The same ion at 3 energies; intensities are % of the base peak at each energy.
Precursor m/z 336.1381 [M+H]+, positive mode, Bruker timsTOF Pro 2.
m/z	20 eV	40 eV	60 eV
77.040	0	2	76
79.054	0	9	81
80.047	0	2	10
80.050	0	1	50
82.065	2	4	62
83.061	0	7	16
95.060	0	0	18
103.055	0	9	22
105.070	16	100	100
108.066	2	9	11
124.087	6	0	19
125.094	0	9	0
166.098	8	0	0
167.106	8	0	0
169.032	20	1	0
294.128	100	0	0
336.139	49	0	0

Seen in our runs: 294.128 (C14H20N3O2S+) tops the low-energy scan, 105.070 (C8H9+) tops the high-energy scan.
Deduce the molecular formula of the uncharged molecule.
C16H21N3O3S
Report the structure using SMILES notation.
Cc1ccc(S(=O)(=O)N2CCC(c3noc(C)n3)CC2)c(C)c1
